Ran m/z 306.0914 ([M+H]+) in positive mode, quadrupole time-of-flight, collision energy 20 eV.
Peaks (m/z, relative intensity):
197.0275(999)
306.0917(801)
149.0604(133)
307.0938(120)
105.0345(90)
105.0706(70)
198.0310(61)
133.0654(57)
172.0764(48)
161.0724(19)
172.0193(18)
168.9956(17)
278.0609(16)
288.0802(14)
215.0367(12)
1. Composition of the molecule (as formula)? C14H15N3O3S
2. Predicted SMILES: Cc1cnc(NS(=O)(=O)c2cccc3c2OCCC3)cn1
